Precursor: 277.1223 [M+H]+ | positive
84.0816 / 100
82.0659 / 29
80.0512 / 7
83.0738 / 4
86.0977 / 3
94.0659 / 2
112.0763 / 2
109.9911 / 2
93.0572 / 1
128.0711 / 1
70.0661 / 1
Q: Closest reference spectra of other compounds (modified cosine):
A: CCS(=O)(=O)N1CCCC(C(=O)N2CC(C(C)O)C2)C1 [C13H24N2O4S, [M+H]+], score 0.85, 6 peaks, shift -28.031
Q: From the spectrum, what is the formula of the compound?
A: C11H20N2O4S
Q: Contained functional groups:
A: carboxylic acid, sulfonamide, piperidine
Q: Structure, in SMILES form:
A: O=C(O)C1CCN(S(=O)(=O)N2CCCCC2)CC1
Q: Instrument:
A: Bruker timsTOF Pro 2
Q: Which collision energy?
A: 60 eV
Q: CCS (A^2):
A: 155.4
